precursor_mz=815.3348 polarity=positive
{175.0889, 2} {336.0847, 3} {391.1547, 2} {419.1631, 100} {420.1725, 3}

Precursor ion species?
[2M+Na]+
Write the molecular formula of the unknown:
C20H24N6OS
For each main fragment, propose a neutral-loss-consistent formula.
419.1631 C20H24N6NaOS+
What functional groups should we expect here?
amide, secondary amine, benzene ring, piperidine, thiazole
Annotation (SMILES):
O=C(c1cn(C2CCNCC2)nn1)N1CCC(c2nc3ccccc3s2)CC1
What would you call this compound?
2-{1-[1-(piperidin-4-yl)-1H-1,2,3-triazole-4-carbonyl]piperidin-4-yl}-1,3-benzothiazole
Instrument:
Bruker timsTOF Pro 2
CE:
60 eV
Collision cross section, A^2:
289.1
